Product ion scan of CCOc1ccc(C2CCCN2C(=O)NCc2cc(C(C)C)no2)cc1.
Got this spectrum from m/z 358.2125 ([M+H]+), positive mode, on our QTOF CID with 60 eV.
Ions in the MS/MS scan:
{"mz": [70.066,107.049,91.055,147.081,132.057,119.086,117.071,68.050,128.063,131.050,79.055,129.070,103.055,77.039,127.054], "RelativeIntensity": [100,25,17,12,12,8,4,4,3,3,3,3,2,2,2], "ann": ["C4H8N+","C7H7O+","C7H7+","C10H11O+","C7H6N3+","C9H11+","C9H9+","C4H6N+","C10H8+","C9H7O+","C6H7+","C10H9+","C8H7+","C6H5+","C10H7+"]}
